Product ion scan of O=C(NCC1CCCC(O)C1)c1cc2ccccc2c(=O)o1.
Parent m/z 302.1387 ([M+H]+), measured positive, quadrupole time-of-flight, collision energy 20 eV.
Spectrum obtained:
-----
- 95.0859 / 15
- 145.0284 / 10
- 173.0240 / 18
- 190.0502 / 32
- 202.0504 / 60
- 284.1287 / 100
- 302.1388 / 5
-----
CCS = 172.9
